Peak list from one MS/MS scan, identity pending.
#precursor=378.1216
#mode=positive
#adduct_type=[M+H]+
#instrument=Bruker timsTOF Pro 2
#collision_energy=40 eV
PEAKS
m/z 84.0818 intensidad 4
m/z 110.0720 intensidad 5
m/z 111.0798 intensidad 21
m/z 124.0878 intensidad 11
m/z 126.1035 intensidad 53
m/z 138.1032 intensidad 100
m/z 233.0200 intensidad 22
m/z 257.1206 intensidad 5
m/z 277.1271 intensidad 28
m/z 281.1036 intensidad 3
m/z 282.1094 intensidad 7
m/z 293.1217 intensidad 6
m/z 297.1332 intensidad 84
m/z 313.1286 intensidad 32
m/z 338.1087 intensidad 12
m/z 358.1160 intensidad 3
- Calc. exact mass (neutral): 377.1133
- Precursor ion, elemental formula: C14H19F3N5O2S+
- Which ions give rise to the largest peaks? 358.1160 C14H18F2N5O2S+; 338.1087 C14H17FN5O2S+; 297.1332 C14H16F3N4+; 126.1035 C6H12N3+
- Deduce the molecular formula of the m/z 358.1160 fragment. C14H18F2N5O2S+
- Losses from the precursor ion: FH (hydrogen fluoride) to 358.1160
- Composition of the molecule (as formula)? C14H18F3N5O2S
- How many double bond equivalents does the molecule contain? 7
- List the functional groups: aniline nitrogen, sulfonamide, benzene ring, trifluoromethyl
- Best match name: 4-({[4-methyl-5-(propan-2-yl)-4H-1,2,4-triazol-3-yl]methyl}amino)-3-(trifluoromethyl)benzene-1-sulfonamide
- Report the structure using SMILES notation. CC(C)c1nnc(CNc2ccc(S(N)(=O)=O)cc2C(F)(F)F)n1C
